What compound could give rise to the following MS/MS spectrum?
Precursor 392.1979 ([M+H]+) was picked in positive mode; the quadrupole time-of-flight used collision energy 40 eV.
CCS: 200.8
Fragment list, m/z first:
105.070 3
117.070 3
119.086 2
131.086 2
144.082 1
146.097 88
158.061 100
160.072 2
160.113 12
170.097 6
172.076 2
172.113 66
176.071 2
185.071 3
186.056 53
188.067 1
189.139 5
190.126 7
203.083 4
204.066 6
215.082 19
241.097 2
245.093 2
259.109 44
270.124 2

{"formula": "C23H25N3O3", "smiles": "COc1ccc2nc(C(=O)NCC(O)CN3CCc4ccccc4C3)ccc2c1"}
